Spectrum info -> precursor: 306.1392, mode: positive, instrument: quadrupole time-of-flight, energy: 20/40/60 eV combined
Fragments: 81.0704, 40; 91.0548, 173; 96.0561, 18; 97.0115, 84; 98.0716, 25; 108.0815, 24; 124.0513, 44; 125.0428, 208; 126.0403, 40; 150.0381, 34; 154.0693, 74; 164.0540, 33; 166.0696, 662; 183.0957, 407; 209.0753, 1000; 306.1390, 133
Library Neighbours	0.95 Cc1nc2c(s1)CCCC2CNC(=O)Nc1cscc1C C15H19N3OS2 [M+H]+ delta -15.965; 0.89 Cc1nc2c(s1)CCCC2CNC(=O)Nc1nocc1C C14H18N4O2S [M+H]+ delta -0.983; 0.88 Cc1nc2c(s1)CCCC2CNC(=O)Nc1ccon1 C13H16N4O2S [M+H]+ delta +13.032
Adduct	[M+H]+
Formula	C14H19N5OS
Fragments	209.0753 C10H13N2OS+; 183.0957 C9H15N2S+; 166.0696 C9H12NS+; 154.0693 C8H12NS+; 150.0381 C8H8NS+; 125.0428 C7H9S+; 124.0513 C5H6N3O+; 97.0115 C5H5S+
Groups	urea, pyrazole, thiazole
Smiles	Cc1nc2c(s1)CCCC2CNC(=O)Nc1cnn(C)c1
